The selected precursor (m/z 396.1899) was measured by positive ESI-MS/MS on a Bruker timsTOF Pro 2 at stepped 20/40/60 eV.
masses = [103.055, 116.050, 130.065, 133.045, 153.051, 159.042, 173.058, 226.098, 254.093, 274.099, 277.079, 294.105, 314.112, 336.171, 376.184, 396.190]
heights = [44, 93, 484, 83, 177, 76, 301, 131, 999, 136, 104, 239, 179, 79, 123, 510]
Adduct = [M+H]+
Formula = C20H24F3N3O2
Fragments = 376.184 C20H24F2N3O2+; 314.112 C14H15F3N3O2+; 294.105 C14H14F2N3O2+; 274.099 C14H13FN3O2+; 254.093 C14H12N3O2+; 226.098 C13H12N3O+; 173.058 C9H8F3+; 153.051 C9H7F2+
Smiles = CC(Cc1nc(CC(=O)NC2CCCCC2)no1)c1cccc(C(F)(F)F)c1
